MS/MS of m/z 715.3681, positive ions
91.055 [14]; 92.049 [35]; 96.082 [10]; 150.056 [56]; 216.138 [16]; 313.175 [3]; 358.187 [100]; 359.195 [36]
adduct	[2M+H]+
neutral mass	357.1801
formula	C18H23N5O3
rdbe	10
smiles	COc1cncc(C(=O)N2CCC(c3cc(O)nc(N(C)C)n3)C2)c1C
instrument	Bruker timsTOF Pro 2
collision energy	60 eV
ccs	246.1
